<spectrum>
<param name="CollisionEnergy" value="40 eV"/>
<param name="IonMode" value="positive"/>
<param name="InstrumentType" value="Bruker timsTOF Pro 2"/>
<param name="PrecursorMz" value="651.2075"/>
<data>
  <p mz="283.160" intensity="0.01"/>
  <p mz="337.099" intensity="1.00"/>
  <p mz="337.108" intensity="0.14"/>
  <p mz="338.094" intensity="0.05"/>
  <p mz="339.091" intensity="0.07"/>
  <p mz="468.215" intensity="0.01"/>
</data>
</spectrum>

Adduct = [2M+Na]+
Formula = C14H19FN2O3S
Precursor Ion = C28H38F2N4NaO6S2+
Rdbe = 6
